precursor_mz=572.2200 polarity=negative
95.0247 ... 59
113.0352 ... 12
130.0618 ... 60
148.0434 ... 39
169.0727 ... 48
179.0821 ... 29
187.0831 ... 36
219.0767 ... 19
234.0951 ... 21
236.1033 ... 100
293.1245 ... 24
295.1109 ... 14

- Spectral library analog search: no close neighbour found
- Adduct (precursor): [M-H]-
- Neutral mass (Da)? 573.2257
- Formula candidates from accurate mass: C27H35N5O7S (+2.7 ppm), C25H37FN3O9P (+3.7 ppm), C20H42Cl2N9O2PS (-4.2 ppm), C28H31F4N7S (-4.4 ppm); 252 CHNOPSFCl formulas within 5 ppm
- Which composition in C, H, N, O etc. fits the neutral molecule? C27H35N5O7S
- What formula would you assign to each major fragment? 236.1033 C11H14N3O3-; 130.0618 C4H8N3O2-; 95.0247 C4H3N2O-
- Chemotaxonomic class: Organic acids and derivatives > Carboxylic acids and derivatives > Amino acids, peptides, and analogues
- Can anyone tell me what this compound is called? MET-enkephalin
- Enter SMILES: CSCCC(NC(=O)C(Cc1ccccc1)NC(=O)CNC(=O)CNC(=O)C(N)Cc1ccc(O)cc1)C(=O)O
- Reported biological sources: Mytilus edulis
- MS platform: Orbitrap ID-X
- CE: 45% (normalized)
